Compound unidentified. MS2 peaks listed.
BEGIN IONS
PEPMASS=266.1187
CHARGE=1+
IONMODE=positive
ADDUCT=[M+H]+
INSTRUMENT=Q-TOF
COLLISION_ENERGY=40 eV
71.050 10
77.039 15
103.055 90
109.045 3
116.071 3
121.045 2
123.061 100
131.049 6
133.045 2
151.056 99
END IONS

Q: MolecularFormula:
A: C14H16FNO3
Q: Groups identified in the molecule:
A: amide; benzene ring; aryl fluoride
Q: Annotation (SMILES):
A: O=C(NC1CCOc2c(F)cccc21)C1CCCO1
